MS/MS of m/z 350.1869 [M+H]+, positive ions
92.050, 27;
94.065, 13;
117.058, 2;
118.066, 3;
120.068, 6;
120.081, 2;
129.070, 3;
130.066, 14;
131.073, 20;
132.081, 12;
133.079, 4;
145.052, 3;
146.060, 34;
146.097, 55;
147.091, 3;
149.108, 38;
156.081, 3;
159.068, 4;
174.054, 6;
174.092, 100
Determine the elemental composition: C21H23N3O2
Assigned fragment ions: 174.092 C11H12NO+; 149.108 C9H13N2+; 146.097 C10H12N+; 146.060 C9H8NO+; 131.073 C9H9N+; 130.066 C9H8N+; 94.065 C6H8N+; 92.050 C6H6N+
Telltale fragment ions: 130.066 = indolylmethyl (quinolinium)
What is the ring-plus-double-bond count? 12
Which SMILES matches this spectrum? CCOc1cccc2[nH]cc(CC(=O)N(Cc3cccnc3)C3CC3)c12
Instrument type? Bruker timsTOF Pro 2
Which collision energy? 40 eV
Collision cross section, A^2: 175.0
